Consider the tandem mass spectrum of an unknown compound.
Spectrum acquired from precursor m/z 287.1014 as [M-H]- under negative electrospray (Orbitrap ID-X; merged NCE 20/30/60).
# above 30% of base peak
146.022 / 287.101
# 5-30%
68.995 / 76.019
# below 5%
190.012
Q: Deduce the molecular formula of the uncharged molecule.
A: C13H15F3N2O2
Q: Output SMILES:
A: O=C(NCC1CCCOC1)c1ccc(C(F)(F)F)nc1
